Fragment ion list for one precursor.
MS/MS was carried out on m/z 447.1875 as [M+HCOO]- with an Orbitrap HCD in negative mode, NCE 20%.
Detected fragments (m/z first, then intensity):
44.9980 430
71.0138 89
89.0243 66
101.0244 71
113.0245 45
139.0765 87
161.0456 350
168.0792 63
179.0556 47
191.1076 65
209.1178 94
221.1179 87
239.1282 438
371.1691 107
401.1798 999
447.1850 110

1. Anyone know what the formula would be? C19H30O9
2. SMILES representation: OC1C(O)C(CO)OC(OC(C)C=CC2(O)C3(C)COC2(C)CC(=O)C3)C1O
3. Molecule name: Spionoside B
4. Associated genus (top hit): Capparis
